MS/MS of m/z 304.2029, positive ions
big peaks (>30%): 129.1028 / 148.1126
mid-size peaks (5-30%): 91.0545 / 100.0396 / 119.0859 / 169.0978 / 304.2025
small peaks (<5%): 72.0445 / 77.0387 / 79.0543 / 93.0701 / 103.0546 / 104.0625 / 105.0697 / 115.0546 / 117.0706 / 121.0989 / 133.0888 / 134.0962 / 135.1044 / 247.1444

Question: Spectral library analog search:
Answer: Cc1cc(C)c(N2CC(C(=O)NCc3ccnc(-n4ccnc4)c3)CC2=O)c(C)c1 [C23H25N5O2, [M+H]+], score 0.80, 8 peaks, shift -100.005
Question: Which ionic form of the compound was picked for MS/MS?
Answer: [M+H]+
Question: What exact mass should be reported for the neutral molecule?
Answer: 303.1947
Question: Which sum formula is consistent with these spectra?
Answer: C17H25N3O2
Question: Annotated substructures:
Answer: amide; aniline nitrogen; benzene ring
Question: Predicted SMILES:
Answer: Cc1cc(C)c(NCC(=O)N(C)CC(=O)NC2CC2)c(C)c1
Question: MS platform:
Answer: Bruker timsTOF Pro 2
Question: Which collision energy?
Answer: 20/40/60 eV combined
Question: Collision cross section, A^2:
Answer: 174.2
